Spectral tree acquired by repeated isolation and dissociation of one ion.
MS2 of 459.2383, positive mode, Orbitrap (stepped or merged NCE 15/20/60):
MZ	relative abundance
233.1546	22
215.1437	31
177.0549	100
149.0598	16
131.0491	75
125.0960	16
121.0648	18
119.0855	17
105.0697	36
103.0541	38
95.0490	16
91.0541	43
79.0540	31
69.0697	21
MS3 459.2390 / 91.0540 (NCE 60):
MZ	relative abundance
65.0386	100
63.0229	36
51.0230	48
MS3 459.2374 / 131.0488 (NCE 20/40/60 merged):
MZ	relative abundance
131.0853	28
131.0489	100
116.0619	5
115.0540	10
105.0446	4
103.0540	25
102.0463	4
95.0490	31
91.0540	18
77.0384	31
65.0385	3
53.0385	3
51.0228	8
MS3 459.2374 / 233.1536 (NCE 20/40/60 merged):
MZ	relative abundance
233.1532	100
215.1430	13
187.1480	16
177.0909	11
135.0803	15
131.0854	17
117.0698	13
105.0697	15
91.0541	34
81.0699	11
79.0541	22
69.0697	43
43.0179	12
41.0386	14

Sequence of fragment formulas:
C26H35O7+, minus C19H28O7 gives C7H7+
C26H35O7+, minus C17H28O6 gives C9H7O+
C26H35O7+, minus C11H14O5 gives C15H21O2+
Question: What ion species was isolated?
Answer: [M+H]+
Question: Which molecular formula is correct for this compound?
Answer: C26H34O7
Question: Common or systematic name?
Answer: fumagillin
Question: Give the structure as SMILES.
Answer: COC1C(OC(=O)C=CC=CC=CC=CC(=O)O)CCC2(CO2)C1C1(C)OC1CC=C(C)C
Question: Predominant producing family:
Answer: Trichocomaceae
